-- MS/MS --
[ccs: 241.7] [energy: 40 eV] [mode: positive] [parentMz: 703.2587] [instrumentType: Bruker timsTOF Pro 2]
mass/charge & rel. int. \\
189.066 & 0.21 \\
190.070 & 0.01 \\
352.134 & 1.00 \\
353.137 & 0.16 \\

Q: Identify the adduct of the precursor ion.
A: [2M+H]+
Q: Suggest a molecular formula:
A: C16H21N3O4S
Q: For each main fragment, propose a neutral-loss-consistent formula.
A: 189.066 C10H9N2O2+
Q: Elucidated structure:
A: CN(C)c1nc2cc(C(=O)NCC3CCCS(=O)(=O)C3)ccc2o1
